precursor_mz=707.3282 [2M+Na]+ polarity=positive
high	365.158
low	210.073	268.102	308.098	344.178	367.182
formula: C18H22N4O3
instrument: Bruker timsTOF Pro 2
collision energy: 40 eV
ccs: 250.5
